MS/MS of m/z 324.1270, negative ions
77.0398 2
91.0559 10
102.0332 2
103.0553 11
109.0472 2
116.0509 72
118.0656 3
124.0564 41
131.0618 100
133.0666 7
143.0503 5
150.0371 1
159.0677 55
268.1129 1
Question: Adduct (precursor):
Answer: [M-H]-
Question: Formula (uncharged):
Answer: C17H16FN5O
Question: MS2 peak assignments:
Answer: 159.0677 C8H7N4-; 133.0666 C9H9O-; 124.0564 C7H7FN-; 118.0656 C8H8N-; 116.0509 C8H6N-
Question: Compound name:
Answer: N-(3-fluoro-4-methylphenyl)-2-[5-(2-methylphenyl)-2H-1,2,3,4-tetrazol-2-yl]acetamide
Question: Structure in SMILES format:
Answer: n1(CC(=O)Nc2ccc(C)c(F)c2)nnc(-c2ccccc2C)n1
Question: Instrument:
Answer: Bruker timsTOF Pro 2
Question: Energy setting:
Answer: 40 eV
Question: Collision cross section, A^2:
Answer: 182.8
